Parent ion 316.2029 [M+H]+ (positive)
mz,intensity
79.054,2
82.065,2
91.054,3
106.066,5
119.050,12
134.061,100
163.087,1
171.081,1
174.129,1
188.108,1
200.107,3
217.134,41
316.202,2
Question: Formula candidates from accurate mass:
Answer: C9H27FN7O2P (+2.7 ppm), C18H25N3O2 (+3.0 ppm), C13H26ClN7 (+5.7 ppm); 19 CHNOPSFCl formulas within 10 ppm
Question: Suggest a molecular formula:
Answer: C18H25N3O2
Question: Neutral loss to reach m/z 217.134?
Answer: C5H9NO
Question: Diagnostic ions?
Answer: 91.054 = benzyl/tropylium
Question: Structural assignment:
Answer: c1c(CN2CCCC(N3CCCCC3=O)C2)cccc1C(N)=O
Question: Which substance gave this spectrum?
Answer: 3-({2-oxo-[1,3'-bipiperidin]-1'-yl}methyl)benzamide
Question: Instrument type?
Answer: Bruker timsTOF Pro 2
Question: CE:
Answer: 40 eV
Question: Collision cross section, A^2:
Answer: 174.0
